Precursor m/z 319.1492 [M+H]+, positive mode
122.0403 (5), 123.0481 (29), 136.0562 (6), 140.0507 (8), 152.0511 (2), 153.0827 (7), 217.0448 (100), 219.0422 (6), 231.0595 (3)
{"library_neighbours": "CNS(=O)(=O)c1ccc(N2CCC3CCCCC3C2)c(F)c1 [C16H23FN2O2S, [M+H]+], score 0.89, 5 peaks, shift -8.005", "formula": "C14H23FN2O3S", "groups": "methoxy, aniline nitrogen, sulfonamide, benzene ring, aryl fluoride", "smiles": "CNS(=O)(=O)c1ccc(NCC(OC)C(C)(C)C)c(F)c1", "instrument": "Bruker timsTOF Pro 2", "collision_energy": "40 eV", "ccs": "178.2"}
